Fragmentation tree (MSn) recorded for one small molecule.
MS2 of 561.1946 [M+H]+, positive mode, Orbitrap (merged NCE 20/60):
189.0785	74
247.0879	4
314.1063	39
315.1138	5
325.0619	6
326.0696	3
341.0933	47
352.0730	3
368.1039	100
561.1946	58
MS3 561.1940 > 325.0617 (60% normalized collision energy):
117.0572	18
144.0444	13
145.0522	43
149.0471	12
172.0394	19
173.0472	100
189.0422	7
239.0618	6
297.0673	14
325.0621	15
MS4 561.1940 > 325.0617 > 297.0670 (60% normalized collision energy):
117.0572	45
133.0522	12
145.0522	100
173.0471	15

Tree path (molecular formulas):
C30H27F2N4O5+ -(C13H17FN2O)-> C17H10FN2O4+ -(CO)-> C16H10FN2O3+
1. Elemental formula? C30H26F2N4O5
2. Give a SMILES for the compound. c1cnc2cc(OC)c(OC)cc2c1Oc1ccc(NC(=O)c2nn(-c3ccc(F)cc3C)cc2OCC)cc1F
